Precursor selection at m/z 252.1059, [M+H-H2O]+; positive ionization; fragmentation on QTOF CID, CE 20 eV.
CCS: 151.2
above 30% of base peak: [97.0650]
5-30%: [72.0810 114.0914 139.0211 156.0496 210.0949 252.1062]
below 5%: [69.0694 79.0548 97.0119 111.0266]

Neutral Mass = 269.1086
Precursor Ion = C13H18NO2S+
Formula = C13H19NO3S
Smiles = CCC(C)(CC(=O)O)NC(=O)CCc1ccsc1
Name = 3-methyl-3-[3-(thiophen-3-yl)propanamido]pentanoic acid
